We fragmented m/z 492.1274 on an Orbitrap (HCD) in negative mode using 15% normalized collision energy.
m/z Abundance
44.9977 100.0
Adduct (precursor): [M+HCOO]-. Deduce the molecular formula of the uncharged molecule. C21H25N3O4S2. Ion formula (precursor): C22H26N3O6S2-. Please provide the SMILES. CN(C)C(=O)c1csc(S(=O)(=O)N2CCC(C(=O)N3CCc4ccccc43)CC2)c1. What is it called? 5-{[4-(2,3-DIHYDRO-1H-INDOLE-1-CARBONYL)PIPERIDIN-1-YL]SULFONYL}-N,N-DIMETHYLTHIOPHENE-3-CARBOXAMIDE.
